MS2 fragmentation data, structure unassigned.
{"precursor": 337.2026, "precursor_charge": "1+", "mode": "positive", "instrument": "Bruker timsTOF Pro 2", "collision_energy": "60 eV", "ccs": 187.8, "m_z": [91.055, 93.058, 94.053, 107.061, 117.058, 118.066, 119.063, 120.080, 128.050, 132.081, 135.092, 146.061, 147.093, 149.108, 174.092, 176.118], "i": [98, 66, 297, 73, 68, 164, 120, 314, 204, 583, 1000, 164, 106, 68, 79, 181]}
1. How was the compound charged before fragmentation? [M+H]+
2. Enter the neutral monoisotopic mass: 336.1950
3. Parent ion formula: C20H25N4O+
4. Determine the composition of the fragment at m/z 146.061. C9H8NO+
5. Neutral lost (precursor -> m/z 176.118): C10H11NO
6. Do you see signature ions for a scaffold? 91.055 = benzyl/tropylium
7. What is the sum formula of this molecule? C20H24N4O
8. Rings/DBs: 11
9. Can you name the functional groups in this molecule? amide, tertiary amine, benzene ring, imidazole
10. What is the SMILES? C1CC1n1cnc2c1CCN(CCC(=O)N1CCc3ccccc31)C2
